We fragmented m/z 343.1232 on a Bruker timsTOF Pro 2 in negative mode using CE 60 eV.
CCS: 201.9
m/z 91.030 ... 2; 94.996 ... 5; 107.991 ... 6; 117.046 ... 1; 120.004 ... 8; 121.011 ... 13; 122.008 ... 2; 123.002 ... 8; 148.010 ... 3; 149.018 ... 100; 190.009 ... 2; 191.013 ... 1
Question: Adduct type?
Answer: [M-H]-
Question: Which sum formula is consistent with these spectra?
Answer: C17H20N4O2S
Question: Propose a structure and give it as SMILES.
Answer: O=C(NC1CCN(C(=O)C2CC2)CC1)c1c[nH]nc1-c1ccsc1
Question: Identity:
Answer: N-(1-cyclopropanecarbonylpiperidin-4-yl)-3-(thiophen-3-yl)-1H-pyrazole-4-carboxamide
